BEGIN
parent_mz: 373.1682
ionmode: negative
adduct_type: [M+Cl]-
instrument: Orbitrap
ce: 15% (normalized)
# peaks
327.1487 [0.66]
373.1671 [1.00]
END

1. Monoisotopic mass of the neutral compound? 338.1994
2. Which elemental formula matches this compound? C21H26N2O2
